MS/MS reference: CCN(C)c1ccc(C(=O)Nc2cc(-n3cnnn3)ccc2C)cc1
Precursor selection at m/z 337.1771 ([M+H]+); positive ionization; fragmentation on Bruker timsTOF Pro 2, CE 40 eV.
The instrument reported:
- >30%: 134.060; 162.092
- 5-30%: 106.066; 119.073; 134.097; 148.076
- <5%: 77.039; 79.054; 91.054; 118.066; 131.061; 136.112
CCS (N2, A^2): 179.1
